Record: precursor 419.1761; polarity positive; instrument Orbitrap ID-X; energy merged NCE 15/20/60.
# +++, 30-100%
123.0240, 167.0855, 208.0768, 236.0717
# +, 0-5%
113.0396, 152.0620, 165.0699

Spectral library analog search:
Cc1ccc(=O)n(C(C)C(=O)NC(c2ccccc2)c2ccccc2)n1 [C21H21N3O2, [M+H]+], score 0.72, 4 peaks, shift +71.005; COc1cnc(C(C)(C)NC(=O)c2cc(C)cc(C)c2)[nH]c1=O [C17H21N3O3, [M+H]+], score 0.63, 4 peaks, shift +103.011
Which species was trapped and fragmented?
[M+H]+
Which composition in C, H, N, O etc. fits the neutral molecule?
C25H23FN2O3
Composition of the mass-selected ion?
C25H24FN2O3+
What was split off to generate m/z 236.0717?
C13H13N
Substructures:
amide; alcohol; benzene ring; pyrrolidine; aryl fluoride
Structure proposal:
O=C(NCc1ccc(-c2ccccc2)cc1)C1CC(O)CN1C(=O)c1ccc(F)cc1
